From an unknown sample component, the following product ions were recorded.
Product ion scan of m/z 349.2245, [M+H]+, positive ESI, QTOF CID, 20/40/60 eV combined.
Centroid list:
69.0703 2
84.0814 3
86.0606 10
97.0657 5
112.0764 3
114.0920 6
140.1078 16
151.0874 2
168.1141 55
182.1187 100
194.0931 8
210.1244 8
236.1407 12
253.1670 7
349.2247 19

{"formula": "C18H28N4O3", "smiles": "Cc1noc(C2CCN(C(=O)CC(C)NC(=O)C3CCCC3)CC2)n1"}
